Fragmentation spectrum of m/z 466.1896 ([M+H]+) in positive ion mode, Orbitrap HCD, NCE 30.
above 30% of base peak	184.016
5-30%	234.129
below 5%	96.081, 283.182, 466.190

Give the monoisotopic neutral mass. 465.1831. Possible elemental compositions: C23H29ClFN3O4 (-1.6 ppm), C16H28F5N5O3S (-2.1 ppm), C22H21F2N9O (-3.0 ppm), C17H33F2NO9S (-4.5 ppm), C19H31NO12 (-4.9 ppm); 109 CHNOPSFCl formulas within 5 ppm. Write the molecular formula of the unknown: C23H29ClFN3O4. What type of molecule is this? Benzoic acids and derivatives. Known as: cisapride. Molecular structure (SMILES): c1(C(=O)NC2CCN(CCCOc3ccc(F)cc3)CC2OC)cc(Cl)c(N)cc1OC.
